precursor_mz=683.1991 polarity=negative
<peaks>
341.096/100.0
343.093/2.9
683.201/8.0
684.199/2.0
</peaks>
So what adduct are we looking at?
[2M-H]-
Which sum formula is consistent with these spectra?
C18H18N2O3S
Assign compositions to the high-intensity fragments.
341.096 C18H17N2O3S-
MS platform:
Bruker timsTOF Pro 2
CE:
20 eV
CCS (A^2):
259.4
